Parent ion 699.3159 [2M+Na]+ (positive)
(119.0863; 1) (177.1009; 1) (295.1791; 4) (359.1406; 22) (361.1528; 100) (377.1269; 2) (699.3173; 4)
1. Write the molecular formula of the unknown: C20H22N2O3
2. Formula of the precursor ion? C40H44N4NaO6+
3. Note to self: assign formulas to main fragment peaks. 361.1528 C20H22N2NaO3+
4. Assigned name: N-[(2,3-dihydro-1,4-benzodioxin-6-yl)methyl]-5-methyl-1,2,3,4-tetrahydroisoquinoline-2-carboxamide
5. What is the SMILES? Cc1cccc2c1CCN(C(=O)NCc1ccc3c(c1)OCCO3)C2
6. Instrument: Bruker timsTOF Pro 2
7. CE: stepped 20/40/60 eV
8. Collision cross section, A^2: 250.4
